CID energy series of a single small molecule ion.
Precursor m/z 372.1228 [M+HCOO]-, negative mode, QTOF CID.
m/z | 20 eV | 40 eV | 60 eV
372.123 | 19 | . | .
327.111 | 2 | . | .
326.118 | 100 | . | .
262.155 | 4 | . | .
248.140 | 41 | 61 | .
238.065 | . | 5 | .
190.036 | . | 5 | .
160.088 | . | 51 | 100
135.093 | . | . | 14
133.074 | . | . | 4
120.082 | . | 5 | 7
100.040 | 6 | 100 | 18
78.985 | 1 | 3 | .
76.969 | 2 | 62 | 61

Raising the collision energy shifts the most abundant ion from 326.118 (C14H20N3O4S-) to 160.088 (C9H10N3-).
FORMULA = C14H21N3O4S
SMILES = CN(c1cccc(CNC(=O)NC2(C)COC2)c1)S(C)(=O)=O
